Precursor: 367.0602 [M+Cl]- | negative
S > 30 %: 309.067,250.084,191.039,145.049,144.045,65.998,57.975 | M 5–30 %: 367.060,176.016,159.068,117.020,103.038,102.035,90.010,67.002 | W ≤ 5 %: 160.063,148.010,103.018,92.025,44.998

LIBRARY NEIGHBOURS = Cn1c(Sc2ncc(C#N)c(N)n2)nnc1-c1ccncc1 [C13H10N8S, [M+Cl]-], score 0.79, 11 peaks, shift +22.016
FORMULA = C13H12F4N4O2
FRAGMENTS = 144.045 C9H6NO-; 102.035 C7H4N-; 92.025 C4H2N3-; 90.010 C4N3-
SMILES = c1cc(CNC(=O)Cn2nc(C(F)(F)F)n(C)c2=O)ccc1F
INSTRUMENT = Orbitrap ID-X, MSn scans merged into one pseudo-MS2
COLLISION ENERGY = merged NCE 15/20/40/60
